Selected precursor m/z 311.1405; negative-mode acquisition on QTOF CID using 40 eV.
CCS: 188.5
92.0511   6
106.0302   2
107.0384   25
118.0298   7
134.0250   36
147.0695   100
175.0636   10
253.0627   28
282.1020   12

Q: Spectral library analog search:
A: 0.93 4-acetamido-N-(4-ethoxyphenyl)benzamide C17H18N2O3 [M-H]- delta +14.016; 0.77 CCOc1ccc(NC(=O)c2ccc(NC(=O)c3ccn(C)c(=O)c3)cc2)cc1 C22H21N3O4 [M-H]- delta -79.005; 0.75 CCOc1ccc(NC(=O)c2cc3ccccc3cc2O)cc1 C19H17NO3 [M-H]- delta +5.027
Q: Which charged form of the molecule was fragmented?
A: [M-H]-
Q: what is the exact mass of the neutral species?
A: 312.1474
Q: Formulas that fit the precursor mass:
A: C9H22FN6O3P (+0.9 ppm), C18H20N2O3 (+1.2 ppm), C12H25ClN2O5 (+8.3 ppm); 37 CHNOPSFCl formulas within 10 ppm
Q: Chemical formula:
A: C18H20N2O3
Q: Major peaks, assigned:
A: 282.1020 C16H14N2O3-, 253.0627 C14H9N2O3-, 175.0636 C10H9NO2-, 147.0695 C9H9NO-, 134.0250 C7H4NO2-, 118.0298 C7H4NO-, 107.0384 C6H5NO-, 92.0511 C6H6N-
Q: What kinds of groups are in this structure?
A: amide; benzene ring
Q: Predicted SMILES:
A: CCOc1ccc(NC(=O)c2ccc(NC(=O)CC)cc2)cc1
